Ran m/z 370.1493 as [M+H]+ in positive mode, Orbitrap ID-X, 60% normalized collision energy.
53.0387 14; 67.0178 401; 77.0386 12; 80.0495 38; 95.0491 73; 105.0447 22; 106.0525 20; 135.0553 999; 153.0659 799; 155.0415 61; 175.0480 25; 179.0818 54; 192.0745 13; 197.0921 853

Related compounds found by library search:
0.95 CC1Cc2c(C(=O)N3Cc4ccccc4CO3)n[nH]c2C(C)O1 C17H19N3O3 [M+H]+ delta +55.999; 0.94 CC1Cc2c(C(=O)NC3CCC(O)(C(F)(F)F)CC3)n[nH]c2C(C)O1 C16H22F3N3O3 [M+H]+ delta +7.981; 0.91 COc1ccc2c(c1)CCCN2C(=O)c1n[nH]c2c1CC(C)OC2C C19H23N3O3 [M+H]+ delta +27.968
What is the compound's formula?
C16H18F3N5O2
Structure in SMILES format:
CC1Cc2c(C(=O)N3CCc4[nH]nc(C(F)(F)F)c4C3)n[nH]c2C(C)O1
